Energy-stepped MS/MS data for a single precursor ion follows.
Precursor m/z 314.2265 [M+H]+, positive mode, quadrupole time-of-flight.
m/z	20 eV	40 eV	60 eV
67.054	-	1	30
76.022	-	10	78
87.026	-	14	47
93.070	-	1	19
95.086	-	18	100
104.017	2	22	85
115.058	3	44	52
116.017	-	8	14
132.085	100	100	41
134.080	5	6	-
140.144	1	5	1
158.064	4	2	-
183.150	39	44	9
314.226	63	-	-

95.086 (C7H11+) becomes the base peak at high energy, while 132.085 (C6H14NS+) holds that role at low energy.
fragments	183.150 C10H19N2O+; 132.085 C6H14NS+; 116.017 C4H6NOS+; 115.058 C6H11S+; 104.017 C3H6NOS+; 95.086 C7H11+; 93.070 C7H9+; 87.026 C4H7S+
formula	C16H31N3OS
smiles	N(C)(C)CC1CCC(NC(=O)N2CCSCCC2C)CC1
